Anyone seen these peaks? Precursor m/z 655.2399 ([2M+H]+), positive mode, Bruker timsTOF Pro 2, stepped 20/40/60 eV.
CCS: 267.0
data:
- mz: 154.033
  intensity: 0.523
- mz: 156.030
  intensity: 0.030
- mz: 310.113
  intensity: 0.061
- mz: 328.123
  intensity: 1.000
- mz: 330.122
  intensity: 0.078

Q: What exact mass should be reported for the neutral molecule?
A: 327.1154
Q: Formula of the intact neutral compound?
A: C16H17N5OS
Q: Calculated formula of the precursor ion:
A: C32H35N10O2S2+
Q: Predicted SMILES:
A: CC(C)c1nc(C(=O)Nc2cccc(-c3ncn(C)n3)c2)cs1
